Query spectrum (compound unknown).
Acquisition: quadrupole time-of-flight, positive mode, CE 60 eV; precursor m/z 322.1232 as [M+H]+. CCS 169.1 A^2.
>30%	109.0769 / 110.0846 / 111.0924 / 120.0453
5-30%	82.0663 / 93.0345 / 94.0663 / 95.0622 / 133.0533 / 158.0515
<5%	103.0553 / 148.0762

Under [M+H]+, neutral M equals 322.1232 - 1.0073 = 321.1159 Da.
Mass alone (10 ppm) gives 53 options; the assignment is C15H19N3O3S, error +3.8 ppm, RDBE 8.
Explained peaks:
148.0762 C9H10NO+, loss of C6H10N2O2S
133.0533 C8H7NO+, loss of C7H13N2O2S
120.0453 C7H6NO+, loss of C8H14N2O2S
111.0924 C6H11N2+, loss of C9H9NO3S
110.0846 C6H10N2+, loss of C9H10NO3S
109.0769 C6H9N2+, loss of C9H11NO3S
103.0553 C8H7+, loss of C7H13N3O3S
94.0663 C6H8N+, loss of C9H12N2O3S
93.0345 C6H5O+, loss of C9H15N3O2S
Proposed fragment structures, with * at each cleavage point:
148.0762 *N1CC(C)Oc2ccccc21
133.0533 *C1CN(*)c2ccccc2O1
111.0924 *c1c(C)nn(C)c1C
110.0846 *c1c(C)nn(C)c1C
Compound: 2-methyl-4-[(1,3,5-trimethyl-1H-pyrazol-4-yl)sulfonyl]-3,4-dihydro-2H-1,4-benzoxazine. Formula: C15H19N3O3S. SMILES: Cc1nn(C)c(C)c1S(=O)(=O)N1CC(C)Oc2ccccc21.
